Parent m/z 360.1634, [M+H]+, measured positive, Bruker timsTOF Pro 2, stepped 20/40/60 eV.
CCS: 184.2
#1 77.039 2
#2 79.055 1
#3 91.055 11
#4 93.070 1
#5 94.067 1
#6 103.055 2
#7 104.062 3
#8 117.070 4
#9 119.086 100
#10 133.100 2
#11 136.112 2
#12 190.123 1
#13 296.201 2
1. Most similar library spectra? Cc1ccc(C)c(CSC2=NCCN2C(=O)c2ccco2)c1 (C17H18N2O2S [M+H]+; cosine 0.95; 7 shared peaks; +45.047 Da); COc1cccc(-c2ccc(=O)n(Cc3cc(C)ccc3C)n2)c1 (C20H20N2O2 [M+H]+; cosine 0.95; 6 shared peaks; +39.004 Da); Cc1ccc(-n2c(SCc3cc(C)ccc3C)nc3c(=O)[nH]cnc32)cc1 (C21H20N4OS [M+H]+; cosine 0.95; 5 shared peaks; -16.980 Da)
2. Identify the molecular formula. C20H25NO3S
3. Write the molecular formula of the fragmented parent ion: C20H26NO3S+
4. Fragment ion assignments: 119.086 C9H11+, 117.070 C9H9+, 91.055 C7H7+
5. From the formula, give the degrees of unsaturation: 9
6. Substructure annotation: amide; sulfone; benzene ring
7. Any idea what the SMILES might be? O=S(=O)(CC(=O)Nc1cccc(C(C)C)c1)Cc1cc(C)ccc1C
